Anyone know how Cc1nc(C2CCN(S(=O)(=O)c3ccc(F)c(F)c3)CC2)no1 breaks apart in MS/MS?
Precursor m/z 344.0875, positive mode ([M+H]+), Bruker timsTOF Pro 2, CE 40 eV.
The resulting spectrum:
125.095,100% | 108.069,58% "C6H8N2+" | 107.061,31% "C6H7N2+" | 113.020,30% "C6H3F2+"
176.982,28% "C6H3F2O2S+" | 124.087,26% "C6H10N3+" | 97.076,25% "C5H9N2+" | 138.067,24% "C6H8N3O+"
80.049,22% "C5H6N+" | 95.061,21% "C5H7N2+" | 82.065,20% "C5H8N+" | 137.072,15%
82.053,14% "C4H6N2+" | 83.060,13% "C4H7N2+" | 258.040,12% "C11H10F2NO2S+"
Ion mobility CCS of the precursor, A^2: 169.3
